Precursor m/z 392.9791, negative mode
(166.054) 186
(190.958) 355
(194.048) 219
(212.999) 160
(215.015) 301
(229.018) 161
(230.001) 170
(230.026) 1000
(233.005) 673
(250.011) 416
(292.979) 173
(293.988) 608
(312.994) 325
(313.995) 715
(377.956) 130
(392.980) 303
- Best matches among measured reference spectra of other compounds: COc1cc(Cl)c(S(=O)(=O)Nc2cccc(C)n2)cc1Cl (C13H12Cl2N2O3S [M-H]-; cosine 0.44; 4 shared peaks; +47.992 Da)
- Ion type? [M-H]-
- Monoisotopic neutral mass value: 393.9860
- Proposed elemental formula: C13H12ClFN2O5S2
- Elucidated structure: COc1ccc(S(=O)(=O)Nc2ccc(S(N)(=O)=O)cc2F)cc1Cl
- MS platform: Bruker timsTOF Pro 2
- CE: 40 eV
- Collision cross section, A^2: 185.5
